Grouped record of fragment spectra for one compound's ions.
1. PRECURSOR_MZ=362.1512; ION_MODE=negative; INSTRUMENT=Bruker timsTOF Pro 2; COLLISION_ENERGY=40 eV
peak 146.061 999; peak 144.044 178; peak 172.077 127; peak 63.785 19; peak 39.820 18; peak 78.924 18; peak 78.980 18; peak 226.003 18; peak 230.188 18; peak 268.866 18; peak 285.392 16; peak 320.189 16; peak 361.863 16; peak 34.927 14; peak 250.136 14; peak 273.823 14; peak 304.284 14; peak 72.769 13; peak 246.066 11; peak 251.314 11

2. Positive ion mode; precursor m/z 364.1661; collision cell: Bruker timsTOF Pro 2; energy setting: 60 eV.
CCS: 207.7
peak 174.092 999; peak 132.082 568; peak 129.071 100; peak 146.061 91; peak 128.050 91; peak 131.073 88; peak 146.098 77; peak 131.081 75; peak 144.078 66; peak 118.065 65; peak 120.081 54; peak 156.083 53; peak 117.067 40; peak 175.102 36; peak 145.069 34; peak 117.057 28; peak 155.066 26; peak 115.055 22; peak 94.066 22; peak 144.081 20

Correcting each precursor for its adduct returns 363.1585 from 362.1512 as [M-H]-; 363.1588 from 364.1661 as [M+H]+.
Question: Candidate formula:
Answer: C21H21N3O3
Question: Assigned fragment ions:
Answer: from the [M+H]+ precursor, 174.092 C11H12NO+; 146.061 C9H8NO+; 132.082 C9H10N+; 129.071 C10H9+; 128.050 C9H6N+
Question: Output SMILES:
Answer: CC(NC(=O)C1CC(=O)Nc2ccccc21)c1ccc2c(c1)CCC(=O)N2
Question: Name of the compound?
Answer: 2-oxo-N-[1-(2-oxo-1,2,3,4-tetrahydroquinolin-6-yl)ethyl]-1,2,3,4-tetrahydroquinoline-4-carboxamide
